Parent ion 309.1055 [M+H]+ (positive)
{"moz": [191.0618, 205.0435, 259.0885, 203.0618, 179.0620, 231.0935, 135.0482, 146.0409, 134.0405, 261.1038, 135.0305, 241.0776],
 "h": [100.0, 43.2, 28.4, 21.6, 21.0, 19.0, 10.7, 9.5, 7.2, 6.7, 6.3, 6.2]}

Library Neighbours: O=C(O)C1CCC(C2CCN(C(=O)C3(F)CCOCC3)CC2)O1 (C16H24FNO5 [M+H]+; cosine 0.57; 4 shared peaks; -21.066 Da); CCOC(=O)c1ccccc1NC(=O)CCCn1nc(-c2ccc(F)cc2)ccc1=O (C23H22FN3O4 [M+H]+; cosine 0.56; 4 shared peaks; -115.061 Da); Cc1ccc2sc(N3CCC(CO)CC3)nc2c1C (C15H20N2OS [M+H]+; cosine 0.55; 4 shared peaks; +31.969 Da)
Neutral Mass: 308.0972
Candidate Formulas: C16H18FO3P (+1.5 ppm), C15H14F2N2O3 (+3.2 ppm), C18H13FN2O2 (+6.9 ppm), C8H19F3N4OS2 (+9.7 ppm); 54 CHNOPSFCl formulas within 10 ppm
Formula: C15H14F2N2O3
Fragments: 203.0618 C11H8FN2O+, 191.0618 C10H8FN2O+, 179.0620 C9H8FN2O+
Groups: amide; benzene ring; aryl fluoride
Name: 4-fluoro-N-[4-(2-fluorophenyl)-1,3-oxazol-2-yl]oxane-4-carboxamide
Smiles: O=C(Nc1nc(-c2ccccc2F)co1)C1(F)CCOCC1
Instrument: Bruker timsTOF Pro 2
Collision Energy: 40 eV
Ccs: 166.6
